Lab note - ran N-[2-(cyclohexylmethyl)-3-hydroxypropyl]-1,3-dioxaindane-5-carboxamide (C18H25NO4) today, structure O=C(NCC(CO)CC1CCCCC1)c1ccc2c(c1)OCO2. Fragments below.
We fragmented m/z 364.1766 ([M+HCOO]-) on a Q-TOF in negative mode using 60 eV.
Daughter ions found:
picco 91.0178 int. 21, picco 93.0326 int. 5, picco 121.0295 int. 3, picco 137.0972 int. 3, picco 139.1131 int. 100, picco 164.0351 int. 19
